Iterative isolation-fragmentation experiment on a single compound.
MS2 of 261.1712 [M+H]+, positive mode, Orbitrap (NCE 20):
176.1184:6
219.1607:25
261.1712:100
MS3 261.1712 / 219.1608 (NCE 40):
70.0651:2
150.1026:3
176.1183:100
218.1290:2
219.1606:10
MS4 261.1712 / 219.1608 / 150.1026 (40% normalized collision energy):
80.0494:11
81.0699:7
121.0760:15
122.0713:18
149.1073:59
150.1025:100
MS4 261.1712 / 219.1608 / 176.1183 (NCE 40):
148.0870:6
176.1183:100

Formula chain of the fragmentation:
C14H21N4O+, minus C2H2O gives C12H19N4+, minus C4H7N gives C8H12N3+
C14H21N4O+, minus C2H2O gives C12H19N4+, minus C2H5N gives C10H14N3+
What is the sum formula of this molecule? C14H20N4O
Which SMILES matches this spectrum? CC(=O)N1CCN(c2ncc3c(n2)CCCC3)CC1
